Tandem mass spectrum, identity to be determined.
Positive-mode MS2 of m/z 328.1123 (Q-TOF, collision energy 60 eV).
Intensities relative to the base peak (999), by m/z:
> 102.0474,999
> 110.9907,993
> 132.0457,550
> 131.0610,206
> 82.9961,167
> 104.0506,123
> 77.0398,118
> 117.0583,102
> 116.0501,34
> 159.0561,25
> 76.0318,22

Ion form [M+H]+; neutral M computed as 328.1123 - 1.0073 = 327.1050.
58 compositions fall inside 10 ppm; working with C17H17N3O2S (+2.7 ppm; RDBE 11).
The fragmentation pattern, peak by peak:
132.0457 C8H6NO+, loss of C9H12N2OS
131.0610 C8H7N2+, loss of C9H11NO2S
117.0583 C8H7N+, loss of C9H11N2O2S
110.9907 C5H3OS+, loss of C12H15N3O
104.0506 C7H6N+, loss of C10H12N2O2S
82.9961 C4H3S+, loss of C13H15N3O2
77.0398 C6H5+, loss of C11H13N3O2S; phenyl
Explained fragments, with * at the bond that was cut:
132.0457 *C(=O)NC(*)c1ccccc1
110.9907 *C(=O)c1ccsc1
104.0506 *NC(*)c1ccccc1
82.9961 *c1ccsc1
What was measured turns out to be C(=O)(NC(c1ccccc1)c1noc(CCC)n1)c1ccsc1, i.e. C17H17N3O2S.
